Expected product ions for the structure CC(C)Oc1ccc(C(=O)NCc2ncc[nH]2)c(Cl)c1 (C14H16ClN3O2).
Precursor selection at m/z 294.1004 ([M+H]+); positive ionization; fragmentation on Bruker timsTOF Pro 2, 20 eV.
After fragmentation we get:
strong (>30%): 154.9900 [C7H4ClO2+] 197.0368 [C10H10ClO2+] 294.1013 [C14H17ClN3O2+]
medium (5-30%): 214.0633 [C10H13ClNO2+]
weak (<5%): 81.0454 [C4H5N2+]
